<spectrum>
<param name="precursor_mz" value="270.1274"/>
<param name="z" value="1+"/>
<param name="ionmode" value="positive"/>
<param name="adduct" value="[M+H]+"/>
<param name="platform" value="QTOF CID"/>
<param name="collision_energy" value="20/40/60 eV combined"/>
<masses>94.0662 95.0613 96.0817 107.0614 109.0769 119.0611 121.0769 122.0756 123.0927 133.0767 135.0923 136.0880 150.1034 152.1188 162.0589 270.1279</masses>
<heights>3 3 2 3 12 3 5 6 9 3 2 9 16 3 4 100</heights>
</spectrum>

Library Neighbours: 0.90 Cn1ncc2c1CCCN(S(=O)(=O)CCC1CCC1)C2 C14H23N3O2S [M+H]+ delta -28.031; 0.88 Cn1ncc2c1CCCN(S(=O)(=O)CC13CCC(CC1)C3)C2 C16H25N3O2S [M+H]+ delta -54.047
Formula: C12H19N3O2S
Smiles: C=CCCS(=O)(=O)N1CCCc2c(cnn2C)C1
Name: 5-(but-3-ene-1-sulfonyl)-1-methyl-1H,4H,5H,6H,7H,8H-pyrazolo[4,3-c]azepine
